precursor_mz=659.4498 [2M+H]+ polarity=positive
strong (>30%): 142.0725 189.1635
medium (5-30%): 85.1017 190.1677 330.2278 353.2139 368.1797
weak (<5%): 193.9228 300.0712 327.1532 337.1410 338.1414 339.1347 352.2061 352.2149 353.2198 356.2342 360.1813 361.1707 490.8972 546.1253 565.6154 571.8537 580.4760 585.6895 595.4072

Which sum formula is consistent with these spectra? C18H27N5O. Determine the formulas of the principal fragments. 330.2278 C18H28N5O+; 189.1635 C14H21+; 142.0725 C4H8N5O+. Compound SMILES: CC(C)Cc1ccc(C(NC(=O)Nc2ncn(C)n2)C(C)C)cc1. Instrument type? Bruker timsTOF Pro 2. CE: stepped 20/40/60 eV. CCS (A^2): 257.4.
